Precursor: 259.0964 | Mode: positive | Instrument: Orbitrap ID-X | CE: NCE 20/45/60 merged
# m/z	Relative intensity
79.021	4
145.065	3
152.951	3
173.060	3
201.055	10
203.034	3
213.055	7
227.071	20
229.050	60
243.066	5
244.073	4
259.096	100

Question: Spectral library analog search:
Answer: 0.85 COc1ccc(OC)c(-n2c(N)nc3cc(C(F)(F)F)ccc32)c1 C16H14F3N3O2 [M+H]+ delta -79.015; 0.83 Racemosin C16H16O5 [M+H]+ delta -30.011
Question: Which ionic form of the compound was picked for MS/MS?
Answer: [M+H]+
Question: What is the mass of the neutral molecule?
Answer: 258.0892
Question: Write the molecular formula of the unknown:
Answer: C15H14O4
Question: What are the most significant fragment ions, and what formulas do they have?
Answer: 244.073 C14H12O4+, 243.066 C14H11O4+, 229.050 C13H9O4+, 227.071 C14H11O3+, 213.055 C13H9O3+, 201.055 C12H9O3+
Question: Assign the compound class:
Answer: Phenylpropanoids and polyketides > Coumarins and derivatives > Pyranocoumarins
Question: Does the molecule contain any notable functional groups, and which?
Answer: methoxy; benzene ring
Question: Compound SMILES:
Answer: COc1c2c(cc3oc(=O)ccc13)OC(C)(C)C=C2
Question: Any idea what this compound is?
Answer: Xanthoxyletin
